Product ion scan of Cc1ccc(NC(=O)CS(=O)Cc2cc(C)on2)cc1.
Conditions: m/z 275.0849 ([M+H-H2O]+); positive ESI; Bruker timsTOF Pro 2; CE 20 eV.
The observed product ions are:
128.0170 2 C5H6NOS+
146.0608 100 C9H8NO+
148.0758 6 C9H10NO+
201.1023 11
275.0851 3 C14H15N2O2S+
CCS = 158.2
